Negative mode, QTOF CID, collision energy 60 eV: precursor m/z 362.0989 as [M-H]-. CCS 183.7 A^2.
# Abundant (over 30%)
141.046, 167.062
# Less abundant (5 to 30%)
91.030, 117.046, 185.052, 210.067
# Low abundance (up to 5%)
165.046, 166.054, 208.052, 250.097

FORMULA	C17H18FN3O3S
SMILES	O=C(NCC1CCS(=O)(=O)C1)c1cccnc1Nc1ccccc1F
